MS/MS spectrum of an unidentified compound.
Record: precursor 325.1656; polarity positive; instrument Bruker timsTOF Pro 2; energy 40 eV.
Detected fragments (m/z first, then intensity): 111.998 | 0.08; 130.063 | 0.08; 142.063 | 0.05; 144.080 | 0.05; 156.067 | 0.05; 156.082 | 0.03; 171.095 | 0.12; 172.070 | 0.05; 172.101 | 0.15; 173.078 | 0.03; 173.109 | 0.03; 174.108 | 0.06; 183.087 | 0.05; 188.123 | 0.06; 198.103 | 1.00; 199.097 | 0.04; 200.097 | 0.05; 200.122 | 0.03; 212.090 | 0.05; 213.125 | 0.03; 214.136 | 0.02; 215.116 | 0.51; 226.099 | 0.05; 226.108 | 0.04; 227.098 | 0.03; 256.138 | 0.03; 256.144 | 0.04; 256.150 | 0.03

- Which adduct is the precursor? [M+H]+
- So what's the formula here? C18H20N4O2
- Proposed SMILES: Cc1noc(C)c1N(C)C(=O)c1cc(N(C)C)nc2ccccc12
